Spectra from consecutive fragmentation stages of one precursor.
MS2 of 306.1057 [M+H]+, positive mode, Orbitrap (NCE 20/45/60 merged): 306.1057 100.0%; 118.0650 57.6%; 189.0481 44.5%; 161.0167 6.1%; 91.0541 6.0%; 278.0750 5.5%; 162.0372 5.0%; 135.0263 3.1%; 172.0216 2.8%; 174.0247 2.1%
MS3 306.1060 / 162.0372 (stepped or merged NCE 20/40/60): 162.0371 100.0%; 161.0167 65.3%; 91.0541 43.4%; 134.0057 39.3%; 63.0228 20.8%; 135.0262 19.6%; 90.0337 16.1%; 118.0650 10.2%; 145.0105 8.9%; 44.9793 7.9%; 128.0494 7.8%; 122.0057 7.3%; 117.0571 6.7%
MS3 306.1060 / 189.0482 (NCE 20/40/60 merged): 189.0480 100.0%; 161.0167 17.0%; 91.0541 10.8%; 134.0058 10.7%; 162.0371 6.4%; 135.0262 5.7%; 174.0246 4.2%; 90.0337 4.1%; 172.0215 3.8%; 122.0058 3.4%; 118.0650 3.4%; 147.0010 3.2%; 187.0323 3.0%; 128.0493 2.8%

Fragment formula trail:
C18H16N3S+, minus C9H8N2 gives C9H8NS+
C18H16N3S+, minus C8H7N gives C10H9N2S+
Formula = C18H15N3S
Smiles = N#Cc1c(N=Cc2c[nH]c3ccccc23)sc2c1CCCC2
